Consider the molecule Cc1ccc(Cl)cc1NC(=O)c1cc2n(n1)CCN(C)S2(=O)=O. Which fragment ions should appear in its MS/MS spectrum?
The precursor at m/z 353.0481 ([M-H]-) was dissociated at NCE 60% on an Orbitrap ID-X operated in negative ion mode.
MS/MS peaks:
dominant [above 30% of base peak]: 122.072, 79.030, 65.014. intermediate [5-30%]: 120.056, 105.033. minor [below 5%]: 67.030, 64.006, 52.019.
